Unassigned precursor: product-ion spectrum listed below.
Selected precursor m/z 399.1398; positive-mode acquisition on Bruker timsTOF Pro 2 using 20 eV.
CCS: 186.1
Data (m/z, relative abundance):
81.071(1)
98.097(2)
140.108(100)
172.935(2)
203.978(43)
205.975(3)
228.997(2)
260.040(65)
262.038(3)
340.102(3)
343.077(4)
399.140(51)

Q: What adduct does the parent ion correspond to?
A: [M+H]+
Q: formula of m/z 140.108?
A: C8H14NO+
Q: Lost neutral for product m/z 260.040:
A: C8H13NO
Q: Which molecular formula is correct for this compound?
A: C17H27BrN4O2
Q: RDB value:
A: 6
Q: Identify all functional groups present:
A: amide, pyrazole, aryl bromide
Q: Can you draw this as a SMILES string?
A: CC(=O)NC1CCC(N(C)C(=O)c2nn(C(C)(C)C)cc2Br)CC1
